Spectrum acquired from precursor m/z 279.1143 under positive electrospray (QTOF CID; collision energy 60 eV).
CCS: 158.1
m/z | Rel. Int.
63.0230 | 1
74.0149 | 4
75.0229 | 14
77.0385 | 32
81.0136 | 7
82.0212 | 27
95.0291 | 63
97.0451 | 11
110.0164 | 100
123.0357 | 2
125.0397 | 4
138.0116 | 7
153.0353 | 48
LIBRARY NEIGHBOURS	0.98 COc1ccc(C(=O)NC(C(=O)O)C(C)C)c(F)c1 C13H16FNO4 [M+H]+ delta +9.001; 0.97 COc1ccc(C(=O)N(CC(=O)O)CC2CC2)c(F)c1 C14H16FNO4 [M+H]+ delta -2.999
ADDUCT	[M+H]+
FORMULA	C14H15FN2O3
DIAGNOSTIC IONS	77.0385 = phenyl
RDBE	8
SMILES	COc1ccc(C(=O)N(C)Cc2cc(C)on2)c(F)c1
